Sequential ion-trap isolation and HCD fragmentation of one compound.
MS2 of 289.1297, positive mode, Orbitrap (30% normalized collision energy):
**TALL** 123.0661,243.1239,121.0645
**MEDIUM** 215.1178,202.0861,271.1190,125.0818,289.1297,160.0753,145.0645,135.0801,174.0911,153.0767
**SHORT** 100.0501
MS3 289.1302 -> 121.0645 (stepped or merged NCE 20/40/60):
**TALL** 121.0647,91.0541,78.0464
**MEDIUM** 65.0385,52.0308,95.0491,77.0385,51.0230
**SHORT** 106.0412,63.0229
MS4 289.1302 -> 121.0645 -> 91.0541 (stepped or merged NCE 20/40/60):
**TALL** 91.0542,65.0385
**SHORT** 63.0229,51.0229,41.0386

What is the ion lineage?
C14H17N4O3+ -(C6H8N4O2)-> C8H9O+ -(CH2O)-> C7H7+
Question: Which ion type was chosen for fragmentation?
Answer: [M+H]+
Question: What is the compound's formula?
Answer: C14H16N4O3
Question: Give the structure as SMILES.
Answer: c12nncn1CCN(C(=O)C(O)c1cccc(OC)c1)C2
